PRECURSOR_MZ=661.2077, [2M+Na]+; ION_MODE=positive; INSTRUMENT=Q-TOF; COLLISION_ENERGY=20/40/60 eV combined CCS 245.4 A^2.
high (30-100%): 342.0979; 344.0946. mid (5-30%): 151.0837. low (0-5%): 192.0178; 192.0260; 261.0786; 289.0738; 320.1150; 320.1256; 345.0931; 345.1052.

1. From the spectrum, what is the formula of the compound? C16H18ClN3O2
2. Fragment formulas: 342.0979 C16H18ClN3NaO2+, 289.0738 C15H14ClN2O2+, 151.0837 C6H12N2NaO+
3. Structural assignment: CNC(=O)C1CCCN1C(=O)c1[nH]c2ccc(C)cc2c1Cl
4. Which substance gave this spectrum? (2S)-1-(3-chloro-5-methyl-1H-indole-2-carbonyl)-N-methylpyrrolidine-2-carboxamide
